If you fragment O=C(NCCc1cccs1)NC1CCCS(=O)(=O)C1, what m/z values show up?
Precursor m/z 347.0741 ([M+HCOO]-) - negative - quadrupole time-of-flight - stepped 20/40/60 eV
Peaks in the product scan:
```
347.073 : 0.08
301.068 : 0.77 C12H17N2O3S2-
191.050 : 0.29 C6H11N2O3S-
169.044 : 0.10 C7H9N2OS-
148.043 : 0.05 C5H10NO2S-
131.018 : 1.00 C5H7O2S-
93.002 : 0.06 C2H5O2S-
78.986 : 0.09 CH3O2S-
63.962 : 0.06 O2S-
```
